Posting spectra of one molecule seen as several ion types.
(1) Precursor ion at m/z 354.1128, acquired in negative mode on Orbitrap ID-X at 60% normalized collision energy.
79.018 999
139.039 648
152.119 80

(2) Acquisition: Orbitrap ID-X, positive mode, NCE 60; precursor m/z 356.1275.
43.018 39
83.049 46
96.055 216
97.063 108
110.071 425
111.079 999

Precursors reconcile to 355.1201 from 354.1128 as [M-H]-, 355.1202 from 356.1275 as [M+H]+.
What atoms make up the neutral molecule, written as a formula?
C15H21N3O5S
Q: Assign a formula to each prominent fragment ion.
from the [M+H]+ precursor, 111.079 C5H9N3+; 110.071 C5H8N3+; 83.049 C5H7O+; 43.018 C2H3O+
What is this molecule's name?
methyl 5-methyl-4-{[3-(pentan-2-yl)-1H-pyrazol-5-yl]sulfamoyl}furan-2-carboxylate
Elucidated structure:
CCCC(C)c1cc(NS(=O)(=O)c2cc(C(=O)OC)oc2C)n[nH]1
